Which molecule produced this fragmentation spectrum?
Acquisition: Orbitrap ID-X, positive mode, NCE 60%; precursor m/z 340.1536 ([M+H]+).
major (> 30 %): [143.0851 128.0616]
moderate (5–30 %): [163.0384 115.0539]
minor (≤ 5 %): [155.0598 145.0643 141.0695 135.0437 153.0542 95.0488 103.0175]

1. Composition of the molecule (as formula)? C20H21NO4
2. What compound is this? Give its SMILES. COC(=O)c1ccc(C(=O)NCC2(O)CCc3ccccc3C2)cc1
